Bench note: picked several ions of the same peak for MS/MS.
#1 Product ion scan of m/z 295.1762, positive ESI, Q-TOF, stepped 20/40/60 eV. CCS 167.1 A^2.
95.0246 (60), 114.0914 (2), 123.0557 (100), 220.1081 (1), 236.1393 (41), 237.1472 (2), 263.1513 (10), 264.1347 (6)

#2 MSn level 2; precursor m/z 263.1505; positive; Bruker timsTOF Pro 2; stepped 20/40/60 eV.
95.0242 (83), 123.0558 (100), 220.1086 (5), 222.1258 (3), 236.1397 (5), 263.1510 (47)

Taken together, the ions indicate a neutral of 294.1689 from 295.1762 as [M+H]+; 294.1694 from 263.1505 as [M+H-CH3OH]+.
{"formula": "C14H22N4O3", "fragments": "from the [M+H]+ precursor, 264.1347 C13H18N3O3+; 263.1513 C13H19N4O2+; 236.1393 C12H18N3O2+; 123.0557 C6H7N2O+; 95.0246 C4H3N2O+", "smiles": "CCn1cc(C(=O)N2CCCC2(COC)C(=O)NC)cn1"}
